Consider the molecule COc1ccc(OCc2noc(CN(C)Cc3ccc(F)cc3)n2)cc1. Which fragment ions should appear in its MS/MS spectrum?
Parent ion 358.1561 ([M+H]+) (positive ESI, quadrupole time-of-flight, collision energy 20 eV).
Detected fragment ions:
219.0774, 3 C11H11N2O3+ / 191.0820, 2 C10H11N2O2+ / 152.0877, 100 C9H11FN+ / 109.0452, 31 C7H6F+
Ion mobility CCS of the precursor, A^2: 181.5
